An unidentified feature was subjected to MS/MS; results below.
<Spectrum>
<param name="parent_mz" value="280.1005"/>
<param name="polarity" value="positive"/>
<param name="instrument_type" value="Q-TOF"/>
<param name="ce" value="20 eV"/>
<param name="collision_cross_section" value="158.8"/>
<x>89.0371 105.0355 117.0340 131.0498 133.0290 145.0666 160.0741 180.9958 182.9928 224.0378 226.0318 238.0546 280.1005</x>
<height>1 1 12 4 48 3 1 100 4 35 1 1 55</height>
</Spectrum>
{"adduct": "[M+H-H2O]+", "fragments": "224.0378 C10H10NO3S+, 180.9958 C8H5O3S+, 117.0340 C8H5O+", "neutral_losses": "C4H8 (butene) to 224.0378", "formula": "C14H19NO4S", "groups": "alcohol; sulfonamide; benzene ring; furan", "smiles": "C(C)CCN(CCO)S(=O)(=O)c1cc2ccccc2o1"}
